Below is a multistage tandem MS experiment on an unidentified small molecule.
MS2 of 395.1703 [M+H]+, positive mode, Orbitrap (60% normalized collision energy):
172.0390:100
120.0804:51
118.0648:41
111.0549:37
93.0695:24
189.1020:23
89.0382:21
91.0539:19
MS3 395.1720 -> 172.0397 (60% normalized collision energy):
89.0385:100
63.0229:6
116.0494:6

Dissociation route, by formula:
C21H23N4O4+ -(C11H17N3O2)-> C10H6NO2+
FORMULA	C21H22N4O4
SMILES	Cn1cc2c(n1)C(O)CC1(CCN(C(=O)c3ccc(-c4cnco4)cc3)CC1)O2
NAME	2'-methyl-1-[4-(1,3-oxazol-5-yl)benzoyl]-6',7'-dihydro-2'H-spiro[piperidine-4,5'-pyrano[3,2-c]pyrazol]-7'-ol
